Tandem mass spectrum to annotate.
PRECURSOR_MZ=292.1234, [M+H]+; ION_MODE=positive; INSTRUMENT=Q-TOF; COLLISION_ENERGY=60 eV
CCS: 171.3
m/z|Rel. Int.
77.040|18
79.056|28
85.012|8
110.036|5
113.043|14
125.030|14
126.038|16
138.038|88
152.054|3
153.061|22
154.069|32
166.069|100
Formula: C13H17N5OS
Smiles: O=C(NCCc1nc2c(s1)CCCC2)Nc1cn[nH]c1
